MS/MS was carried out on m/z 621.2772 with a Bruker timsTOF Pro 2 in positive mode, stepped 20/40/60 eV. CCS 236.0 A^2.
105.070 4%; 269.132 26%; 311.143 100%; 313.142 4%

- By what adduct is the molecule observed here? [2M+H]+
- Formula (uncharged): C15H22N2O3S
- Substance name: N-[(1-acetylpyrrolidin-3-yl)methyl]-2-ethylbenzene-1-sulfonamide
- 2D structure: c1cccc(S(=O)(=O)NCC2CCN(C(C)=O)C2)c1CC
